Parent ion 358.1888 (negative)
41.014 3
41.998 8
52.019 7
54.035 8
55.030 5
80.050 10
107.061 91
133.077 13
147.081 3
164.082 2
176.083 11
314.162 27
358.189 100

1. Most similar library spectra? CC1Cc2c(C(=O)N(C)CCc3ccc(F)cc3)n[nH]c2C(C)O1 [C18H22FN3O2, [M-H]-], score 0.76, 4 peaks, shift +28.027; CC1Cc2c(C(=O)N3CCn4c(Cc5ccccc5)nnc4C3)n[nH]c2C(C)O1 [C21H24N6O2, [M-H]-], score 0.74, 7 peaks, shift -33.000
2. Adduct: [M-H]-
3. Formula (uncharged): C18H25N5O3
4. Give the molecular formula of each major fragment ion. 314.162 C16H20N5O2-; 133.077 C8H9N2-; 107.061 C6H7N2-
5. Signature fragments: 41.998 = cyanate
6. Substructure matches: amide, piperidine, pyrazole
7. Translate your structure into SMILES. CC1(c2nc(C)no2)CCN(C(=O)c2n[nH]c3c2CC(C)OC3C)CC1
8. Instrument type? Orbitrap ID-X, MSn scans merged into one pseudo-MS2
9. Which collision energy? merged NCE 20/40/45/60
